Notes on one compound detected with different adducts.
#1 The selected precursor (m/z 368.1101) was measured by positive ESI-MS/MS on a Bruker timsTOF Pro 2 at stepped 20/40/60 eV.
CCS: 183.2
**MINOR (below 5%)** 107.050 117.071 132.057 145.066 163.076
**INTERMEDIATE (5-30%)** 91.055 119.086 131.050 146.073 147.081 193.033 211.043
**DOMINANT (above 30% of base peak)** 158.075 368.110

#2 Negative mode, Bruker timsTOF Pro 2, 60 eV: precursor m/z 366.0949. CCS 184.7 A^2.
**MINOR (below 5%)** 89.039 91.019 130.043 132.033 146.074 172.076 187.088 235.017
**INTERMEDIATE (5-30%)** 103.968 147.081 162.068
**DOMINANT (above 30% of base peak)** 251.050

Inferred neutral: 367.1028 from 368.1101 as [M+H]+; 367.1022 from 366.0949 as [M-H]-
{"formula": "C16H21N3O3S2", "fragments": "from the [M-H]- precursor, 147.081 C10H11O-, 91.019 C6H3O-", "smiles": "CC1(C)Cc2cccc(S(=O)(=O)Nc3nnc(C(C)(C)C)s3)c2O1"}
